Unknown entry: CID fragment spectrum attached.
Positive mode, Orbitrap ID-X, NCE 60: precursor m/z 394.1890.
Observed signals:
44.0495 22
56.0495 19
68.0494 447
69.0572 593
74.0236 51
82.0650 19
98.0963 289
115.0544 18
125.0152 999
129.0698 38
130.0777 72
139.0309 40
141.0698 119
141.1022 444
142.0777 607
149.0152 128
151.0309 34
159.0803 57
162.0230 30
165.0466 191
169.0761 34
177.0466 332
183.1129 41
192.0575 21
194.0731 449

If [M+H]+ is correct, the neutral compound is 394.1890 - 1.0073 = 393.1817 Da.
Elemental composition C20H28ClN3O3 (-0.5 ppm, RDBE 8), picked from 40 formulas within 5 ppm.
How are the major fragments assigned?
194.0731 C11H13ClN+, loss of C9H16N2O3
142.0777 C11H10+, loss of C9H19ClN3O3
125.0152 C7H6Cl+, loss of C13H23N3O3; chlorobenzyl
69.0572 C4H7N+, loss of C16H22ClN2O3
68.0494 C4H6N+, loss of C16H23ClN2O3
These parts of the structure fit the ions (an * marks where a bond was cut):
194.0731 *N1CCC(*)(Cc2cccc(Cl)c2)C1
125.0152 *Cc1cccc(Cl)c1
The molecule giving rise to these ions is CC(=O)N1CCC(CNC(=O)N2CCC(O)(Cc3cccc(Cl)c3)C2)CC1 (C20H28ClN3O3).
